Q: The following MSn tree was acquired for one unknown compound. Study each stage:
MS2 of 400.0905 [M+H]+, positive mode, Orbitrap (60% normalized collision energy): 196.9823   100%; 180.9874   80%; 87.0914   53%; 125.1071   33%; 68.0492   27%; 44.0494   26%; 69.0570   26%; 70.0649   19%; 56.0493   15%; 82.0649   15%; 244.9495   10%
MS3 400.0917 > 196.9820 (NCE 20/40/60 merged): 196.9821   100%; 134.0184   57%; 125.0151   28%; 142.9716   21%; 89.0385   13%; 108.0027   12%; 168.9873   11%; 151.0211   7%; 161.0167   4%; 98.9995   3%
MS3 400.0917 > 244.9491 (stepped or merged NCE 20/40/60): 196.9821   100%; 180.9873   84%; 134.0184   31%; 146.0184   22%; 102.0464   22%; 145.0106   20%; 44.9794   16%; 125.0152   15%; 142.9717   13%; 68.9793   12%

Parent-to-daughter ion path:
C17H23ClN3O2S2+ -(C8H17N3)-> C9H6ClO2S2+
1. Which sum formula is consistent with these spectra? C17H22ClN3O2S2
2. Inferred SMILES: Cc1sc2ccc(Cl)cc2c1S(=O)(=O)N1CCC(N2CCNCC2)C1
